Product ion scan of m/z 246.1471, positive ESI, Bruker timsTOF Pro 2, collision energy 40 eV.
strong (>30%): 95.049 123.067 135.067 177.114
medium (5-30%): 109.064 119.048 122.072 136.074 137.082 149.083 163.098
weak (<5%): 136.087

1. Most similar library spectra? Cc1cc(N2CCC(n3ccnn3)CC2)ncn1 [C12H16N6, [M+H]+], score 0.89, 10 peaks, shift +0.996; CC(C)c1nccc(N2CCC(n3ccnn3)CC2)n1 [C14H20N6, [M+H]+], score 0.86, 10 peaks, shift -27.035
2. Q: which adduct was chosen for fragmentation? [M+H]+
3. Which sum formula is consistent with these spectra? C11H15N7
4. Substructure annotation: piperidine; pyrimidine
5. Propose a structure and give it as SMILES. Nc1cc(N2CCC(n3ccnn3)CC2)ncn1
